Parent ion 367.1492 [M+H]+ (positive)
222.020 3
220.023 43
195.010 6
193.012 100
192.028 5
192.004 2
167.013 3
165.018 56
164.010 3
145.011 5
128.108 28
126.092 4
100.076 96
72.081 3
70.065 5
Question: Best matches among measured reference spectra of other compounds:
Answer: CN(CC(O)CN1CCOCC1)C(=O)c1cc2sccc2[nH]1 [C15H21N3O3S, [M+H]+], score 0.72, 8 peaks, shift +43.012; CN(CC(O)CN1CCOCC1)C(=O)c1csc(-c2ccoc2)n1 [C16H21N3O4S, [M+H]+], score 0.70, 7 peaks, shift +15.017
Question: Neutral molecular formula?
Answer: C18H23FN2O3S
Question: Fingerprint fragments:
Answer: 100.076 = methylene-morpholinium
Question: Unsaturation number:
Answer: 8
Question: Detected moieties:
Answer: amide, methoxy, tertiary amine, benzene ring, morpholine, thiophene, aryl fluoride
Question: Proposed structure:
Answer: COCc1c(C(=O)NCCCN2CCOCC2)sc2cccc(F)c12
Question: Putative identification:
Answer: 4-fluoro-3-(methoxymethyl)-N-[3-(morpholin-4-yl)propyl]-1-benzothiophene-2-carboxamide
Question: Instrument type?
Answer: Bruker timsTOF Pro 2
Question: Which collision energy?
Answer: 60 eV
Question: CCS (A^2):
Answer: 183.4
